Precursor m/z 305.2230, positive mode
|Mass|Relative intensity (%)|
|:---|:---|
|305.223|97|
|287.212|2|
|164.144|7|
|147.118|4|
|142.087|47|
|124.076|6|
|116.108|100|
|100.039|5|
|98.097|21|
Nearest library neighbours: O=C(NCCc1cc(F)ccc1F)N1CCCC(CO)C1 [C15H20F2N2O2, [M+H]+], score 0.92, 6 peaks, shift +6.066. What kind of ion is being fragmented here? [M+H]+. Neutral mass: 304.2151. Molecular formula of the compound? C18H28N2O2. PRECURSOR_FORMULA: C18H29N2O2+. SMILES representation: c1cc(C)cc(C(C)(C)CNC(=O)N2CCC(O)CC2C)c1. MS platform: Bruker timsTOF Pro 2. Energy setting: 20 eV. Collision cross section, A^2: 175.3.
